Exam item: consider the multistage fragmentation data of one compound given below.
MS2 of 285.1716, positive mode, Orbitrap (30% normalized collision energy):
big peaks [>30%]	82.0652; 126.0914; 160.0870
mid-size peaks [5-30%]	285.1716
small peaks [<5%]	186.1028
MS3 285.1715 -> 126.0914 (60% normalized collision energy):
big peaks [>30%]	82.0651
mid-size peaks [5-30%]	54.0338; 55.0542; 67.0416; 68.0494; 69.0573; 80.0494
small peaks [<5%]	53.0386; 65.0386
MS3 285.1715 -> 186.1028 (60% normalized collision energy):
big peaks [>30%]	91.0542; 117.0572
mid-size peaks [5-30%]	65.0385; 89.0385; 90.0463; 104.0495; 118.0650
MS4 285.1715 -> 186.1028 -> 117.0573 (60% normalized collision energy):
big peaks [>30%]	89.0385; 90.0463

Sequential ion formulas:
C16H21N4O+ -(C9H9N3)-> C7H12NO+
C16H21N4O+ -(C5H9NO)-> C11H12N3+ -(C3H5N2)-> C8H7N+
{"adduct": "[M+H]+", "formula": "C16H20N4O", "smiles": "C1CNCC1CCC(=O)Nc1ccc(-n2cccn2)cc1"}
